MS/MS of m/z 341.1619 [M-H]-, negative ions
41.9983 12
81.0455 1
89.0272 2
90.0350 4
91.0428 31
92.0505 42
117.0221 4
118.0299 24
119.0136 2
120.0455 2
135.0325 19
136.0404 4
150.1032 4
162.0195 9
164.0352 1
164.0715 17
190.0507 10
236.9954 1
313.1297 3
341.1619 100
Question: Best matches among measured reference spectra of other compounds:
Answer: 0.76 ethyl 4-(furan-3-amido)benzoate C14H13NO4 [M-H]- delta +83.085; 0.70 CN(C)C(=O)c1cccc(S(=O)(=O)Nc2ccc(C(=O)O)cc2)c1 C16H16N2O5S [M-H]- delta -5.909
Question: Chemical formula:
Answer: C18H22N4O3
Question: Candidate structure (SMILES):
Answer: CCOC(=O)c1ccc(NC(=O)N2CCC(c3cnn(C)c3)C2)cc1
Question: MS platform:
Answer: Orbitrap ID-X, MSn scans merged into one pseudo-MS2
Question: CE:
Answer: merged NCE 20/40/45/60
